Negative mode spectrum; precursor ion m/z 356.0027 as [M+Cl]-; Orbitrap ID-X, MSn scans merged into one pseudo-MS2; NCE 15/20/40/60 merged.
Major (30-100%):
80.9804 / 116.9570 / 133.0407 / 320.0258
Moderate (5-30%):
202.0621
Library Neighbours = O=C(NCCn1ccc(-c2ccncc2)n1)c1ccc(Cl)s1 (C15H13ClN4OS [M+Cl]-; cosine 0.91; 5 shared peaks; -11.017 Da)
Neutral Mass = 321.0339
Formula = C14H12ClN3O2S
Fragments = 320.0258 C14H11ClN3O2S-; 116.9570 C4H2ClS-; 80.9804 C4HS-
Smiles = O=C(NCCn1cc(-c2ccoc2)cn1)c1ccc(Cl)s1
